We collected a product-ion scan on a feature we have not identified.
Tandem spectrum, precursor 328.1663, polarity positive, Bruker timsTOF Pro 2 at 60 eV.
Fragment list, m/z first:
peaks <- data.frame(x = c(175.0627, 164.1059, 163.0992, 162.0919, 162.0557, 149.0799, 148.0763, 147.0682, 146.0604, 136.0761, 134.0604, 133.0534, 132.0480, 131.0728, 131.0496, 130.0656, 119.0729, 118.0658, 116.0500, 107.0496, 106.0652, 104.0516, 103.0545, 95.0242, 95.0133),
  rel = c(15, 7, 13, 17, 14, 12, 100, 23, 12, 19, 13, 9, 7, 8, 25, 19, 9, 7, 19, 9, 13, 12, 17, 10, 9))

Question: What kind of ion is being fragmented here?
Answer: [M+H]+
Question: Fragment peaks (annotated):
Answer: 148.0763 C9H10NO+; 147.0682 C9H9NO+; 136.0761 C8H10NO+; 131.0496 C9H7O+; 130.0656 C9H8N+
Question: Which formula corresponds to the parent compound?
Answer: C18H21N3O3
Question: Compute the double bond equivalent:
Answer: 10
Question: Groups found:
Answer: amide, methoxy, benzene ring
Question: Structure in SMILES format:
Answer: CCCn1nc(C(=O)N2CCCc3cccc(OC)c32)ccc1=O
Question: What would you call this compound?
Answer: 6-(8-methoxy-1,2,3,4-tetrahydroquinoline-1-carbonyl)-2-propyl-2,3-dihydropyridazin-3-one
